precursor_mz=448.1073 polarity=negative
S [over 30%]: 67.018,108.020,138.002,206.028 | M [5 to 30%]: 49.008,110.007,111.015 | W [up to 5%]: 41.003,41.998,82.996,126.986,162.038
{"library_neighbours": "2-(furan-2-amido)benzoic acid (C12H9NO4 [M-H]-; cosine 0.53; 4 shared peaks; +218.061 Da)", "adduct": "[M-H]-", "neutral_mass": "449.1158", "formula": "C22H19N5O4S", "fragments": "206.028 C10H8NO2S-; 138.002 C6H4NOS-; 67.018 C4H3O-", "groups": "amide, benzene ring, furan, thiophene, pyrazole", "smiles": "Cc1cc(NC(=O)c2ccco2)sc1C(=O)NC(C(=O)Nc1cn[nH]c1)c1ccccc1", "instrument": "Orbitrap ID-X", "collision_energy": "NCE 60%"}
